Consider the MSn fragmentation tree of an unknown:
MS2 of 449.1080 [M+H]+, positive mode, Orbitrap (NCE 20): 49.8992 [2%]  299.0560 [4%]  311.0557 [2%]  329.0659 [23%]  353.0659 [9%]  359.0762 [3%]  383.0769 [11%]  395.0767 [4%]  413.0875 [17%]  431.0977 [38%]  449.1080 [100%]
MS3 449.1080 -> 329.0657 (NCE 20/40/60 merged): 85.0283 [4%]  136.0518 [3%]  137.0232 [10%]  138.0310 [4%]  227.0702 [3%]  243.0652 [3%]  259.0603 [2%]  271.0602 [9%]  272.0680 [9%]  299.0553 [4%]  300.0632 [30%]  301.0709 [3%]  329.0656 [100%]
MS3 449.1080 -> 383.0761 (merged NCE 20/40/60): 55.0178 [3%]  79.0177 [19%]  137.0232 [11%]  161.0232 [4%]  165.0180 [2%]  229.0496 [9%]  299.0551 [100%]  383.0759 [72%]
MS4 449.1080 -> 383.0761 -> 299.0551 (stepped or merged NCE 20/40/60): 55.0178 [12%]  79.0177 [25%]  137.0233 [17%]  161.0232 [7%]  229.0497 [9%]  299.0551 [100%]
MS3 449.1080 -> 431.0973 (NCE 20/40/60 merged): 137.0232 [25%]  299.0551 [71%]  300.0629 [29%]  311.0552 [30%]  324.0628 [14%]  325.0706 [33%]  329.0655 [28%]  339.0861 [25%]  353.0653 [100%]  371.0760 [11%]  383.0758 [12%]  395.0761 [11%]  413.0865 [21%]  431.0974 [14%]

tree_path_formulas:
C21H21O11+ -(C4H8O4)-> C17H13O7+
C21H21O11+ -(CH6O3)-> C20H15O8+ -(C4H4O2)-> C16H11O6+
C21H21O11+ -(H2O)-> C21H19O10+
- Anyone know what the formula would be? C21H20O11
- Predicted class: Flavonoids / Flavonoid glycosides
- Structure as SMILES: O=c1cc(-c2ccc(O)c(O)c2)oc2c(C3OC(CO)C(O)C(O)C3O)c(O)cc(O)c12
- What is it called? Orientin
- Isolated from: Passiflora incarnata, Vitex polygama and 91 more
